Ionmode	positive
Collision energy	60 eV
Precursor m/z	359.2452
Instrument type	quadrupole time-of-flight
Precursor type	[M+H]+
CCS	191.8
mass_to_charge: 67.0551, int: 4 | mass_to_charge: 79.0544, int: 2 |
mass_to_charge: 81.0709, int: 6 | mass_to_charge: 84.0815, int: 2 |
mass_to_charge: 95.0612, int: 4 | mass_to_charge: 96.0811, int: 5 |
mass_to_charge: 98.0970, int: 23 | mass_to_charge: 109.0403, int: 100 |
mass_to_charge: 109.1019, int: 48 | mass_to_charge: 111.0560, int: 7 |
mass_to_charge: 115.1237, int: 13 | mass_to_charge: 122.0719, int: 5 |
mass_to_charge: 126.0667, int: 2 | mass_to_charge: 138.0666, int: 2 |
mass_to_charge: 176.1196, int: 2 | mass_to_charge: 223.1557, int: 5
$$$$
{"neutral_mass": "358.2369", "precursor_ion": "C20H31N4O2+", "fragments": "115.1237 C6H15N2+; 111.0560 C5H7N2O+; 109.1019 C8H13+; 109.0403 C5H5N2O+; 98.0970 C6H12N+", "formula": "C20H30N4O2", "rdbe": "8", "groups": "amide, pyrrolidine, pyrazole", "smiles": "Cc1c[nH]nc1C(=O)NCC1CN(C(=O)C2CC3CCC2CC3)CC1C"}
